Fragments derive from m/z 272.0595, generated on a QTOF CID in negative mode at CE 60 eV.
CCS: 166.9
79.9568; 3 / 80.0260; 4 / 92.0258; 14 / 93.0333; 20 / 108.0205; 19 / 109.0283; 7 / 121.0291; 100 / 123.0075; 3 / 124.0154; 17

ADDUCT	[M-H]-
FORMULA	C11H15NO5S
GROUPS	phenol, methoxy, sulfonamide, benzene ring
SMILES	COc1cccc(O)c1S(=O)(=O)NC1CCOC1
